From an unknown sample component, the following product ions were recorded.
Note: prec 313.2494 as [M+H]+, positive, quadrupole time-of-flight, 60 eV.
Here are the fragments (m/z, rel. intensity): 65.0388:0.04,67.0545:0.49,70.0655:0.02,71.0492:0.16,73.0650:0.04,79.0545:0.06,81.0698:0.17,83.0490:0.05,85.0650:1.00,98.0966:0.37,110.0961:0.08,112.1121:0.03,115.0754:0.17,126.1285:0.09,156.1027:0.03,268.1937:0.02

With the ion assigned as [M+H]+, the free molecule has mass 313.2494 - 1.0073 = 312.2421.
Against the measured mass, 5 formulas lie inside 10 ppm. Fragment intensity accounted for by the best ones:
C17H32N2O3 +2.7 ppm, 100%
C15H29FN6 -5.3 ppm, 56%
C10H29FN8O2 +7.6 ppm, 1%
C12H30F2N6O -8.9 ppm, 2%
Fragment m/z 115.0754 (C6H11O2+) is derivable from C17H32N2O3 only; C15H29FN6 lacks the atoms for it.
On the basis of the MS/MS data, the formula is C17H32N2O3 (+2.7 ppm; 3 rings and double bonds).
Major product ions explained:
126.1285 C8H16N+, loss of C9H17NO3
115.0754 C6H11O2+, loss of C11H22N2O
110.0961 C7H12N+, loss of C10H21NO3
98.0966 C6H12N+, loss of C11H21NO3
85.0650 C5H9O+, loss of C12H24N2O2
81.0698 C6H9+, loss of C11H24N2O3
79.0545 C6H7+, loss of C11H26N2O3
71.0492 C4H7O+, loss of C13H26N2O2
67.0545 C5H7+, loss of C12H26N2O3
Explained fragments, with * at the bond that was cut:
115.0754 *COCC1CCCO1
110.0961 *CC1CCCC(C)N1*
85.0650 *CC1CCCO1
71.0492 *C1CCCO1
The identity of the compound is CC1CCCC(CCN(C)C)N1C(=O)COCC1CCCO1, formula C17H32N2O3.
